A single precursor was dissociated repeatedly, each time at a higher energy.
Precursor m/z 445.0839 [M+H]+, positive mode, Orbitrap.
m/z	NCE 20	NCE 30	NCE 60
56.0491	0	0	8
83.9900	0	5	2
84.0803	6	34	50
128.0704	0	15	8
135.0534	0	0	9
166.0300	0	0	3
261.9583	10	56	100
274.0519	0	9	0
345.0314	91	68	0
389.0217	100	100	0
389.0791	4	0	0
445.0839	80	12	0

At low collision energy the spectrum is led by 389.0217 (C11H14IN6O2+); at high energy, 261.9583 (C5H5IN5+) takes over.
{"fragments": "389.0217 C11H14IN6O2+, 345.0314 C10H14IN6+, 261.9583 C5H5IN5+, 128.0704 C6H10NO2+, 84.0803 C5H10N+", "formula": "C15H21IN6O2", "smiles": "CC(C)(C)OC(=O)N1CCCC(n2nc(I)c3c(N)ncnc32)C1"}
